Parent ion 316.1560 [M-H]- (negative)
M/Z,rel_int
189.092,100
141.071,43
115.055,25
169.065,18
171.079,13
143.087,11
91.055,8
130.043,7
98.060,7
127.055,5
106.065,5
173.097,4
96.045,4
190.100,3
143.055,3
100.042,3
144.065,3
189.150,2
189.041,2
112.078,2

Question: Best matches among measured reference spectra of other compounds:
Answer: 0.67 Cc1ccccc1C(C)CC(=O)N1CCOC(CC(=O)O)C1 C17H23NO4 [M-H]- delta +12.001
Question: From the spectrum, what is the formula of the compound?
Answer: C18H23NO4
Question: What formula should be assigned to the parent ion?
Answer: C18H22NO4-
Question: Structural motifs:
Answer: carboxylic acid, amide, benzene ring, morpholine
Question: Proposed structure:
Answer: O=C(O)CC1CN(C(=O)CC2CCc3ccccc3C2)CCO1
Question: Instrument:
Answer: Bruker timsTOF Pro 2
Question: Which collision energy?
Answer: 60 eV
Question: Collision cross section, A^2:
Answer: 180.9
